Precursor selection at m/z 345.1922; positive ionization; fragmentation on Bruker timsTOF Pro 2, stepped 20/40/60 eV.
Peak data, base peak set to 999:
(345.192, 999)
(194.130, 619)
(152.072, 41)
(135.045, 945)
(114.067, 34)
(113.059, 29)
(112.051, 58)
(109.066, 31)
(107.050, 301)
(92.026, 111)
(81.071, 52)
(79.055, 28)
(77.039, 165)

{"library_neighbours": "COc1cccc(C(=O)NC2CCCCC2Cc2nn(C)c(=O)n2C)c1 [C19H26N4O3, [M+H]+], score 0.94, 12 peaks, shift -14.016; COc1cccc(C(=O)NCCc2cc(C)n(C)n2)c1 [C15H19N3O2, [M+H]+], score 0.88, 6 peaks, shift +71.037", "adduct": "[M+H]+", "formula": "C18H24N4O3", "fragments": "194.130 C10H16N3O+; 152.072 C8H10NO2+; 135.045 C8H7O2+; 112.051 C4H6N3O+; 107.050 C7H7O+; 92.026 C4H2N3+; 81.071 C6H9+; 77.039 C6H5+", "diagnostic_ions": "135.045 = methylenedioxybenzyl or methoxybenzoyl, 77.039 = phenyl", "groups": "amide; methoxy; benzene ring", "smiles": "COc1cccc(C(=O)NC2CCCCC2Cc2n[nH]c(=O)n2C)c1"}
